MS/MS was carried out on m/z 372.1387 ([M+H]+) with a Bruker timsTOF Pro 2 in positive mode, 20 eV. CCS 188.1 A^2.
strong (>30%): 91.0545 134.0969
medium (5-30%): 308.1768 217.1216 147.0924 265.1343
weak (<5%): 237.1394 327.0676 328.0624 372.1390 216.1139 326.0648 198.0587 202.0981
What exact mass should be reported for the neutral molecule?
371.1304
Which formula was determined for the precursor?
C19H22N3O3S+
Peak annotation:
327.0676 C16H13N3O3S+, 147.0924 C9H11N2+, 91.0545 C7H7+
Formula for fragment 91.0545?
C7H7+
Assign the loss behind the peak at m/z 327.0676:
C3H9
Do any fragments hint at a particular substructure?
91.0545 = benzyl/tropylium
Elemental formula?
C19H21N3O3S
RDB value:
11
Groups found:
sulfonamide, benzene ring
What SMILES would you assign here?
CCc1ccc(-c2noc(C(C)NS(=O)(=O)Cc3ccccc3)n2)cc1
